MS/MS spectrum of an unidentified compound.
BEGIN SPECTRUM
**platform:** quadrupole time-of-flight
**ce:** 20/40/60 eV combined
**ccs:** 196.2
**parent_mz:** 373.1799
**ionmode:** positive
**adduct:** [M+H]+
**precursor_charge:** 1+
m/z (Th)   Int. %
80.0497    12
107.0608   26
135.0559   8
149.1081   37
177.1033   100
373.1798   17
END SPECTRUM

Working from [M+H]+: M = 373.1799 - 1.0073 = 372.1726 Da.
Accurate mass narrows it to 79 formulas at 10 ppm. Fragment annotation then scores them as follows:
C15H22F2N6O3 +1.3 ppm, 100%
C18H24N6OS -1.6 ppm, 100%
C13H24F4N6S +1.9 ppm, 100%
C20H25ClN4O +2.5 ppm, 100%
Coverage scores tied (C20H25ClN4O, C15H22F2N6O3); formula set to C20H25ClN4O (+2.5 ppm, RDBE 10).
Going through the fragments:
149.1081 C9H13N2+, loss of C11H13ClN2O
135.0559 C7H7N2O+, loss of C13H19ClN2
107.0608 C6H7N2+, loss of C14H19ClN2O
80.0497 C5H6N+, loss of C15H20ClN3O
Observed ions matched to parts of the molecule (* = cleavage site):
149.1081 *c1cnn(CCC)c1C1CC1
Match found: C20H25ClN4O / CCCn1ncc(C(=O)NC2CCN(c3cccc(Cl)c3)C2)c1C1CC1
